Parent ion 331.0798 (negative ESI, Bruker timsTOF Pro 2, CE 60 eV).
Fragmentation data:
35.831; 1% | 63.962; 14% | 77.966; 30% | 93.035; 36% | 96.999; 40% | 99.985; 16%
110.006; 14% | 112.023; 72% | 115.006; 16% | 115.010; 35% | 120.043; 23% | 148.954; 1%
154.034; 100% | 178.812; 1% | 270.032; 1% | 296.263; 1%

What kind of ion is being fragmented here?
[M-H]-
Neutral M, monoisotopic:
332.0864
What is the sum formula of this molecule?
C13H20N2O4S2
What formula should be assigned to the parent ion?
C13H19N2O4S2-
Peak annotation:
154.034 C7H8NOS-; 115.010 C4H5NOS-; 112.023 C5H6NS-; 99.985 C3H2NOS-; 77.966 NO2S-
Annotation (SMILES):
CC(NS(=O)(=O)c1ccc(CNC(C)=O)s1)C1CCCO1
Identify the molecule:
N-[(5-{[1-(oxolan-2-yl)ethyl]sulfamoyl}thiophen-2-yl)methyl]acetamide
